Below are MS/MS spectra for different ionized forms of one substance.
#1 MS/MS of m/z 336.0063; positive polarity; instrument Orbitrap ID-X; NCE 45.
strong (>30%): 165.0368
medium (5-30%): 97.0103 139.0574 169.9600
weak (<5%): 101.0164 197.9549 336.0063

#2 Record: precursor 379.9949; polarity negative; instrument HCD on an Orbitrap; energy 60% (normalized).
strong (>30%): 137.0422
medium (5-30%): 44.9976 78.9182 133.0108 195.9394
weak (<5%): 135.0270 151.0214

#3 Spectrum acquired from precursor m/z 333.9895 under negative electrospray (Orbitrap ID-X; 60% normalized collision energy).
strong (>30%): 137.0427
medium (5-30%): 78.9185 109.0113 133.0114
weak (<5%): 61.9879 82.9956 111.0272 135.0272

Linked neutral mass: 334.9990 from 336.0063 as [M+H]+; 334.9967 from 379.9949 as [M+HCOO]-; 334.9968 from 333.9895 as [M-H]-
Question: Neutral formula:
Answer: C15H14BrNOS
Question: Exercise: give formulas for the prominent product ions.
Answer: from the [M+HCOO]- precursor, 195.9394 C7H3BrNO-, 137.0422 C8H9S-, 135.0270 C8H7S-, 133.0108 C8H5S-, 78.9182 Br-
Question: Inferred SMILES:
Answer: O=C(Nc1ccc(Br)cc1)c1cc2c(s1)CCCC2
